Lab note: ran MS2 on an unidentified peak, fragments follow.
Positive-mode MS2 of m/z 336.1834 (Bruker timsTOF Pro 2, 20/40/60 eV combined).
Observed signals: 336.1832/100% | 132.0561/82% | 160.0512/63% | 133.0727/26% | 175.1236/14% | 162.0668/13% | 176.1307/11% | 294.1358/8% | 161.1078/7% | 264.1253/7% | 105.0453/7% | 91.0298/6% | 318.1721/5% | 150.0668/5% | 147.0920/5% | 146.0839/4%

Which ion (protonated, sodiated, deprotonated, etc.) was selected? [M+H]+. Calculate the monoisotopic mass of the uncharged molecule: 335.1746. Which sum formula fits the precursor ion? C19H22N5O+. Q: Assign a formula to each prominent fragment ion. 175.1236 C11H15N2+, 160.0512 C8H6N3O+, 132.0561 C7H6N3+. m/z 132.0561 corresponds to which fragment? C7H6N3+. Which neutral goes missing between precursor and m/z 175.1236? C8H7N3O. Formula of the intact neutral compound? C19H21N5O. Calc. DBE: 12. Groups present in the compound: amide, aniline nitrogen, benzene ring, pyridine, imidazole. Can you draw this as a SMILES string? CC1CCN(C)c2ccccc2N1C(=O)c1ccnc2c1ncn2C.
